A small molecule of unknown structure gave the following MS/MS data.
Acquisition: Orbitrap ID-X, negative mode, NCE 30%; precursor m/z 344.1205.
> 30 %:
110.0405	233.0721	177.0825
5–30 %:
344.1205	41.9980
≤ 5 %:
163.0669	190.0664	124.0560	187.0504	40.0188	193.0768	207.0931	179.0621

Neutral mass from [M-H]-: 344.1205 + 1.0073 = 345.1278 Da.
Elemental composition C18H17F2N3O2 (-3.2 ppm, RDBE 11), picked from 35 formulas within 5 ppm.
Interpretation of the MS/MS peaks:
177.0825 C10H10FN2-, loss of C8H6FNO2
163.0669 C9H8FN2-, loss of C9H8FNO2
110.0405 C6H5FN-, loss of C12H11FN2O2
41.9980 CNO-, loss of C17H16F2N2O; cyanate
Substructures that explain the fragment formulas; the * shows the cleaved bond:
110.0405 *Nc1ccc(F)cc1
What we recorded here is 3-[1-(4-FLUORO-3-METHYLPHENYL)-2-OXOPYRROLIDIN-3-YL]-1-(4-FLUOROPHENYL)UREA, with formula C18H17F2N3O2 and SMILES Cc1cc(N2CCC(NC(=O)Nc3ccc(F)cc3)C2=O)ccc1F.
Without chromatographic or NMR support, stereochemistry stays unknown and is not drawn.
